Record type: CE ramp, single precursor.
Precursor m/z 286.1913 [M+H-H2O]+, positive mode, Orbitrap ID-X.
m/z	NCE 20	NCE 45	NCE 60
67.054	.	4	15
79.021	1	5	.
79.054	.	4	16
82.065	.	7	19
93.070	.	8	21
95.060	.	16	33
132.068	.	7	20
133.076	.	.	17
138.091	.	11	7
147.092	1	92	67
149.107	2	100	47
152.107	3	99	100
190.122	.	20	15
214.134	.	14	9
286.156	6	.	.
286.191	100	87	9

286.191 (C17H24N3O+) rules the low-energy spectrum, and 152.107 (C9H14NO+) rules the high-energy one.
1. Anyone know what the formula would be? C17H25N3O2
2. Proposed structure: Cn1nccc1C1OCCC1CN1CC2CC3CC2C1C3O
